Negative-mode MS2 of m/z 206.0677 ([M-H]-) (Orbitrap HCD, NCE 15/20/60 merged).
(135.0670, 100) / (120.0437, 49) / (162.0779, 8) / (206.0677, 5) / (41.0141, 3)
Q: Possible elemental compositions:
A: C8H17NOS2 (-0.9 ppm), C8H9N5O2 (-3.1 ppm), C7H13NO6 (+3.3 ppm)
Q: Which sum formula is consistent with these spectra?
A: C8H9N5O2
Q: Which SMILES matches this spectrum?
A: n1c(C)c(C(=O)O)c(-n2cncn2)n1C
